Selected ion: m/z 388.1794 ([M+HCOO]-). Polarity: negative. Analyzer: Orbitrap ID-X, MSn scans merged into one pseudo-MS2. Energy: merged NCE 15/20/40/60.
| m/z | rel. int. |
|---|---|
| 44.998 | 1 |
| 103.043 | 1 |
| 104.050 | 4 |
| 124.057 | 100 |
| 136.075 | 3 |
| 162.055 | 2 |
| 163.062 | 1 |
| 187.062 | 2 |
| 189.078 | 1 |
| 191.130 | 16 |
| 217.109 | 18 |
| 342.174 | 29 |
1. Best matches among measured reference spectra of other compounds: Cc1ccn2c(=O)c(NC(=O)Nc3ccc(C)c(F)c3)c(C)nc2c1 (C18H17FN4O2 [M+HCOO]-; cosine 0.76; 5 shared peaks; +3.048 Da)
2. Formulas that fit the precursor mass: C18H22FN5O (+1.0 ppm), C16H27FN3O2P (-3.8 ppm), C21H21N5 (+4.4 ppm); 18 CHNOPSFCl formulas within 5 ppm
3. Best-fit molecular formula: C18H22FN5O
4. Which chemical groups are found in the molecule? urea; benzene ring; pyrrolidine; pyrimidine; aryl fluoride
5. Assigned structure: Cc1ccc(NC(=O)Nc2c(C)nc(N3CCCC3)nc2C)cc1F
